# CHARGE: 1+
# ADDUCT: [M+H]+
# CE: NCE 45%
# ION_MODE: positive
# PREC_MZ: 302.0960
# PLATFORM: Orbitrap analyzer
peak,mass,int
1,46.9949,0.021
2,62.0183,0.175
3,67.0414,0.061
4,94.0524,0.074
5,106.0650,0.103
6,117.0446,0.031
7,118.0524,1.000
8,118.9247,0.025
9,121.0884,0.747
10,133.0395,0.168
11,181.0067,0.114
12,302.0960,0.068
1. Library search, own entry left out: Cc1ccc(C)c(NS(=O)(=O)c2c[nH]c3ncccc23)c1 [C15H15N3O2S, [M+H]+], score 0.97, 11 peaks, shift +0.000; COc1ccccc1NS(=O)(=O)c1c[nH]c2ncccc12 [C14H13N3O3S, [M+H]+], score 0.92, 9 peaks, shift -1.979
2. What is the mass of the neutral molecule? 301.0885
3. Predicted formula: C15H15N3O2S
4. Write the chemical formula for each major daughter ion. 181.0067 C7H5N2O2S+; 121.0884 C8H11N+; 118.0524 C7H6N2+; 117.0446 C7H5N2+; 106.0650 C7H8N+
5. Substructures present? aniline nitrogen, sulfonamide, benzene ring, pyridine
6. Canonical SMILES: CCc1cccc(NS(=O)(=O)c2c[nH]c3ncccc23)c1
